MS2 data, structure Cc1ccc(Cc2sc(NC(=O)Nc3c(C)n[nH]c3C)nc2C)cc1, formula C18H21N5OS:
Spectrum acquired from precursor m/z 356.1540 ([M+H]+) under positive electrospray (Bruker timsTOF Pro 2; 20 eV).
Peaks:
tall (> 30 %):
219.096 [C12H15N2S+]; 356.155 [C18H22N5OS+]
medium (5–30 %):
112.087 [C5H10N3+]; 245.075 [C13H13N2OS+]
short (≤ 5 %):
138.067 [C6H8N3O+]
CCS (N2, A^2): 192.4
